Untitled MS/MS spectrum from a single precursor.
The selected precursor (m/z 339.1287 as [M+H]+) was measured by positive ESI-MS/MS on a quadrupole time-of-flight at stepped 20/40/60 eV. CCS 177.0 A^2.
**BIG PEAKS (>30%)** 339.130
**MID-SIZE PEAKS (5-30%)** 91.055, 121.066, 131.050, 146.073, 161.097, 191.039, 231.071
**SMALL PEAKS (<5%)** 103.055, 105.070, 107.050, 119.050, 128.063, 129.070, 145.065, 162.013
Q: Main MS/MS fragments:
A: 231.071 C11H11N4S+; 191.039 C8H7N4S+; 162.013 C7H4N3S+; 161.097 C11H13O+; 131.050 C9H7O+; 121.066 C8H9O+; 107.050 C7H7O+; 91.055 C7H7+
Q: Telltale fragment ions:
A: 91.055 = benzyl/tropylium
Q: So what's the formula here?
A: C18H18N4OS
Q: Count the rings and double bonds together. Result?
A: 12
Q: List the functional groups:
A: methoxy; aniline nitrogen; benzene ring; pyridine; pyrrolidine
Q: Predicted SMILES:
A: COc1ccccc1C1CCCN1c1nnc(-c2ccccn2)s1
Q: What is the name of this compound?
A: 2-{5-[2-(2-methoxyphenyl)pyrrolidin-1-yl]-1,3,4-thiadiazol-2-yl}pyridine
